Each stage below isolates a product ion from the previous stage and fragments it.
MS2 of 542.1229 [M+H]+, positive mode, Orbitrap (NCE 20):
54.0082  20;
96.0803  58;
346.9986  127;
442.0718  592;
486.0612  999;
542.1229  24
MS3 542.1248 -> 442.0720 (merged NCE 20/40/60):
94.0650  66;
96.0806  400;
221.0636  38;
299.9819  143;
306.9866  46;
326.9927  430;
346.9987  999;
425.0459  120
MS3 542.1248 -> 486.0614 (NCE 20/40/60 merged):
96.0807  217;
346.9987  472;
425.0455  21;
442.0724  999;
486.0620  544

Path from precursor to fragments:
C27H27BrF2N3O2+ -(C5H8O2)-> C22H19BrF2N3+
C27H27BrF2N3O2+ -(CH9FO)-> C26H18BrFN3O+
1. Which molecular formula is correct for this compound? C27H26BrF2N3O2
2. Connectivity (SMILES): c12cc(-c3cnc(C4CC5(CC5)CN4C(=O)OC(C)(C)C)[nH]3)ccc1-c1ccc(Br)cc1C2(F)F
